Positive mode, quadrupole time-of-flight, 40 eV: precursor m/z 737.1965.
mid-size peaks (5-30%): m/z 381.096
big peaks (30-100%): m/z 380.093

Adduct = [2M+Na]+
Formula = C19H19NO4S
Fragments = 380.093 C19H19NNaO4S+
Smiles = COc1ccc(-c2nc(CS(=O)(=O)c3ccc(C)cc3C)co2)cc1
